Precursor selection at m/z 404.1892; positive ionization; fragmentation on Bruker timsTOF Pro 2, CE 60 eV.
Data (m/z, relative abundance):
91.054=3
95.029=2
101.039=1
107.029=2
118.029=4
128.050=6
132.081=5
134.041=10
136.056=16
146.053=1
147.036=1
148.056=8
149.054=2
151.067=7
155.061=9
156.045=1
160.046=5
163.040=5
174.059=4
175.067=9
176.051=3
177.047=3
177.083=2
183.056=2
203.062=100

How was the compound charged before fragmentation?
[M+H]+
Top-ranked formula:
C23H22FN5O
Predicted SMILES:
Cc1ccc(-n2nc(C)c(NC(=O)c3cnn(-c4ccccc4F)c3C)c2C)cc1
